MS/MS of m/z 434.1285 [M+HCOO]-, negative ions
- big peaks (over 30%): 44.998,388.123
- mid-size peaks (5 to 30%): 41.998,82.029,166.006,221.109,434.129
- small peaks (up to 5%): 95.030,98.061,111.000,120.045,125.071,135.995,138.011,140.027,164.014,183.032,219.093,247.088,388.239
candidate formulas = C20H21ClFN3O2 (-0.9 ppm), C13H18ClF2N9O (+3.1 ppm), C21H16FN5O2 (+3.8 ppm), C18H20FN5O2S (-4.8 ppm), C12H19F4N5O5 (-5.0 ppm); 57 CHNOPSFCl formulas within 5 ppm
formula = C20H21ClFN3O2
fragments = 388.123 C20H20ClFN3O2-, 82.029 C4H4NO-, 41.998 CNO-
neutral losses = CH2O2 (formic acid from the adduct) to 388.123
diagnostic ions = 41.998 = cyanate
smiles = O=C(NCc1ccc(Cl)cc1)NCC1CC(=O)N(Cc2ccc(F)cc2)C1
instrument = Orbitrap ID-X
collision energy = merged NCE 15/20/30/60
